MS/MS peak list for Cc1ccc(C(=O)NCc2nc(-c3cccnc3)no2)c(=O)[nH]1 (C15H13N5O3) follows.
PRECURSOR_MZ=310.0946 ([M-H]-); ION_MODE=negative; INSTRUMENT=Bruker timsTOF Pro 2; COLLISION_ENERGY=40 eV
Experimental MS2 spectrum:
188.0437:5[C9H6N3O2-] 163.0515:31 152.0390:4 152.0343:9 151.0515:12 136.0390:3[C7H6NO2-] 136.0368:3 133.0409:100 120.0430:2 108.0454:86[C6H6NO-] 107.0375:3 106.0302:3[C6H4NO-] 106.0277:2 71.0239:5[C2H3N2O-]
Collision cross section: 179.0
